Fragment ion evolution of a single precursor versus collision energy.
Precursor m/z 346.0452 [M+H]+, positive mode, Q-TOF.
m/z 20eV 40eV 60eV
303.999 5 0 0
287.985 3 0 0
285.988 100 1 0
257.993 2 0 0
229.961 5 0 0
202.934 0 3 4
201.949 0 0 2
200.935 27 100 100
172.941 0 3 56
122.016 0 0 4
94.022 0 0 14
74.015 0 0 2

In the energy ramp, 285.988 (C11H10BrFNO2+) starts as the base peak and 200.935 (C7H3BrFO+) ends as it.
Question: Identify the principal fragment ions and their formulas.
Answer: 285.988 C11H10BrFNO2+, 200.935 C7H3BrFO+, 172.941 C6H3BrF+, 94.022 C6H3F+
Question: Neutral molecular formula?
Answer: C14H17BrFNO3
Question: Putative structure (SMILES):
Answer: CC(C)OC(=O)C(C)CNC(=O)c1c(F)cccc1Br
